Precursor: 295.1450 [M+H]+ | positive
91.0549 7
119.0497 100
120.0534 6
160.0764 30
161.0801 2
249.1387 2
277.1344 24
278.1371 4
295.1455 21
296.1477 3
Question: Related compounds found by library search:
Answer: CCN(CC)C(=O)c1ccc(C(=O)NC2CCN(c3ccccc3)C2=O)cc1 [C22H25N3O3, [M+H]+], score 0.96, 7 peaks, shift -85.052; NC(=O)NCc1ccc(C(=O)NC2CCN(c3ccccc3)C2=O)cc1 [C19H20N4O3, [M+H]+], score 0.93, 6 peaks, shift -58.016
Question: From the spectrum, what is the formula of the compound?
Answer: C18H18N2O2
Question: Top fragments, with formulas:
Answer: 277.1344 C18H17N2O+; 160.0764 C10H10NO+; 119.0497 C8H7O+
Question: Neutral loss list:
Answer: H2O (water) to 277.1344
Question: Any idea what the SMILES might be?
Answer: Cc1cccc(C(=O)NC2CCN(c3ccccc3)C2=O)c1
Question: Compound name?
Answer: 3-methyl-N-(2-oxo-1-phenylpyrrolidin-3-yl)benzamide
Question: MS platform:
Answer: Bruker timsTOF Pro 2
Question: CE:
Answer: 20 eV
Question: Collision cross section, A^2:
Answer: 174.2
